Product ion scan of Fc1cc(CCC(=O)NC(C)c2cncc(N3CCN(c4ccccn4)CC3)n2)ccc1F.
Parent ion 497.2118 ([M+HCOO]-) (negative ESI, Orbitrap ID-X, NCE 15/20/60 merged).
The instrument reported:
| m/z | rel. int. | ion |
|---|---|---|
| 44.998 | 100 |  |
| 139.036 | 5 | C8H5F2- |
| 167.031 | 5 | C9H5F2O- |
| 451.205 | 57 | C24H25F2N6O- |
| 497.209 | 4 |  |
